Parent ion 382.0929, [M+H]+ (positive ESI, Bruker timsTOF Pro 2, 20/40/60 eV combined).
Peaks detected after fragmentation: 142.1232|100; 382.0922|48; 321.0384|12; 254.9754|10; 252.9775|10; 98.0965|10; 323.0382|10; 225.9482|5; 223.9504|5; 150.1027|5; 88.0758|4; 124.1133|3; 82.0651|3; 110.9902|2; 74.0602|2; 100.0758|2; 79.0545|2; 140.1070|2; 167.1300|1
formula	C17H21BrFN3O
smiles	OCCN1CCC(CNc2ccc3cc(Br)c(F)cc3n2)CC1
name	2-(4-{[(6-bromo-7-fluoroquinolin-2-yl)amino]methyl}piperidin-1-yl)ethan-1-ol
